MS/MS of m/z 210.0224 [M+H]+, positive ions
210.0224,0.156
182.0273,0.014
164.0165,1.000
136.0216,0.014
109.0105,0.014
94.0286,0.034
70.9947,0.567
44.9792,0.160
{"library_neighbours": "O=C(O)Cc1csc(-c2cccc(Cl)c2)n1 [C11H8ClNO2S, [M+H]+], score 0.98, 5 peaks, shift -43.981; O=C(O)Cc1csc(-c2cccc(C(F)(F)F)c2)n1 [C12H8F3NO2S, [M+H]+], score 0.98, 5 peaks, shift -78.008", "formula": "C9H7NO3S", "precursor_ion": "C9H8NO3S+", "fragments": "164.0165 C8H6NOS+", "smiles": "c1ccc(-c2nc(CC(=O)O)cs2)o1", "instrument": "Orbitrap ID-X", "collision_energy": "stepped or merged NCE 20/30/60"}
